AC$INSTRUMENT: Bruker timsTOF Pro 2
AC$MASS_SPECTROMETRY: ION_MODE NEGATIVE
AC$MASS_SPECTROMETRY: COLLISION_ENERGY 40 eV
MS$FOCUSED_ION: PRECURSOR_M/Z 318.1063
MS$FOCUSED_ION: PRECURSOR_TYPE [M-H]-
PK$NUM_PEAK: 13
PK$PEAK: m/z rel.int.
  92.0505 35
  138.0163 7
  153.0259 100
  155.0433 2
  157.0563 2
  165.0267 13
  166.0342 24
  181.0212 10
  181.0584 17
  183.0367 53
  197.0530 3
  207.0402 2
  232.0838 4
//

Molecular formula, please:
C16H15F2N3O2
What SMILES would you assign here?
CC(=O)Nc1cc(F)c(F)cc1NCC(=O)Nc1ccccc1
Compound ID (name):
2-[(2-acetamido-4,5-difluorophenyl)amino]-N-phenylacetamide
